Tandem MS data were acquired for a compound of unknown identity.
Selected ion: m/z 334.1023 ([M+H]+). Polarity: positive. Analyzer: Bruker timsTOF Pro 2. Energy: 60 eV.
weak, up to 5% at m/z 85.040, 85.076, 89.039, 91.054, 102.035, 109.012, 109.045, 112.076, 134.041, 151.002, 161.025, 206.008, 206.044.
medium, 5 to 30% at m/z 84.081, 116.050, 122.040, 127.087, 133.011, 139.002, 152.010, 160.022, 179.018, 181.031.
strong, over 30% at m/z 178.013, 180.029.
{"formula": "C16H16FN3O2S", "smiles": "CC1(C)C(=O)NCCN1C(=O)c1cnc(-c2ccccc2F)s1"}
